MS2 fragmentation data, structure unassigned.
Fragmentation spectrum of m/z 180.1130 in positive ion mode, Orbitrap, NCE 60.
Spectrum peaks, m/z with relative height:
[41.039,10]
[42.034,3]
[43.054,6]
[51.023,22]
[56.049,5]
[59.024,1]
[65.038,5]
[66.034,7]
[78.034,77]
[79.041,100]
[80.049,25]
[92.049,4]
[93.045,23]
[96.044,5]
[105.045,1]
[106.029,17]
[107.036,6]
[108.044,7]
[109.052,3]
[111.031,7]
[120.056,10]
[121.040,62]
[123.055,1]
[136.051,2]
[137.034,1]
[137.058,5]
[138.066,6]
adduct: [M+H]+
precursor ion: C9H14N3O+
fragments: 121.040 C6H5N2O+; 79.041 C5H5N+; 78.034 C5H4N+
formula: C9H13N3O
class: Pyridines and derivatives / Pyridinecarboxylic acids and derivatives
groups: amide, pyridine
smiles: CC(C)NNC(=O)c1ccncc1
name: iproniazid
